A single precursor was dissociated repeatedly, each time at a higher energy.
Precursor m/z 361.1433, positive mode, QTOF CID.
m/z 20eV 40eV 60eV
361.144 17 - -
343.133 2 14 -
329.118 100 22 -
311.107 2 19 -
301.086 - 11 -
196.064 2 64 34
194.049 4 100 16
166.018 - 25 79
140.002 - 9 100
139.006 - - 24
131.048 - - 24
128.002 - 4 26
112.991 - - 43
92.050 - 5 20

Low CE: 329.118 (C17H18ClN4O+) most intense. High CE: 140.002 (C5H3ClN3+) most intense.
Question: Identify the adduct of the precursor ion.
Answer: [M+H]+
Question: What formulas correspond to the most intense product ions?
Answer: 343.133 C18H20ClN4O+, 329.118 C17H18ClN4O+, 311.107 C17H16ClN4+, 301.086 C15H14ClN4O+, 196.064 C9H11ClN3+, 194.049 C9H9ClN3+, 166.018 C7H5ClN3+, 140.002 C5H3ClN3+
Question: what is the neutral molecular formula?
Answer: C18H21ClN4O2
Question: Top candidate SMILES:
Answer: COCc1cccc(NC(=O)c2nc(N3CCCCC3)ncc2Cl)c1
